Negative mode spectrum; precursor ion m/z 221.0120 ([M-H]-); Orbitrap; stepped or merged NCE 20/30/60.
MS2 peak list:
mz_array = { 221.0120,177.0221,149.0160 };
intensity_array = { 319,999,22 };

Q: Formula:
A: C10H7ClN2O2
Q: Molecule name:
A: 5-(3-chlorophenyl)-1H-pyrazole-4-carboxylic acid
Q: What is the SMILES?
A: O=C(O)c1cn[nH]c1-c1cccc(Cl)c1
